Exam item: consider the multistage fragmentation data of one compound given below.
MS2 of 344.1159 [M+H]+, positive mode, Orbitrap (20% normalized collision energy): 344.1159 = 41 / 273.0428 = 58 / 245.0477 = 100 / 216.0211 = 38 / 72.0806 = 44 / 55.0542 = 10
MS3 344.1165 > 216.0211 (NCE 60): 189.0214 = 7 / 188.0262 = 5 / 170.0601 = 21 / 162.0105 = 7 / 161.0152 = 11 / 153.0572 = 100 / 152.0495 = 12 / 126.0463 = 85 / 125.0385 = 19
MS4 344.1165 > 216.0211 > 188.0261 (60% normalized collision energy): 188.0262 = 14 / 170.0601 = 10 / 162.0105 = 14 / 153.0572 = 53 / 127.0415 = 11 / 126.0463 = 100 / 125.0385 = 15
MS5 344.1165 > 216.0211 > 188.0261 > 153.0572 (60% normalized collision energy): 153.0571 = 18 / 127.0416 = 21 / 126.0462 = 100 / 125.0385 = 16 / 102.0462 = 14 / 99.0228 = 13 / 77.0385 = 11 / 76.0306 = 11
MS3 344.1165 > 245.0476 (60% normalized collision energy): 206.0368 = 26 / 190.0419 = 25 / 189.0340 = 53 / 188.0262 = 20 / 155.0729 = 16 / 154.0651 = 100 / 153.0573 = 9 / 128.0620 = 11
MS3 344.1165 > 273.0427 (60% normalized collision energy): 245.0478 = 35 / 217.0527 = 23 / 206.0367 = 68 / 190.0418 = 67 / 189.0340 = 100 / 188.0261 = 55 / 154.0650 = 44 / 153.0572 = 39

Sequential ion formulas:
C18H19ClN3O2+ -(C6H12N2O)-> C12H7ClNO+ -(CO)-> C11H7ClN+ -(Cl)-> C11H7N+
C18H19ClN3O2+ -(C5H9NO)-> C13H10ClN2O+
C18H19ClN3O2+ -(C4H9N)-> C14H10ClN2O2+
Formula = C18H18ClN3O2
Smiles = O=C(CNC(=O)c1cncc(-c2ccc(Cl)cc2)c1)NCC1CC1
Name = 2-{[5-(4-chlorophenyl)pyridin-3-yl]formamido}-N-(cyclopropylmethyl)acetamide
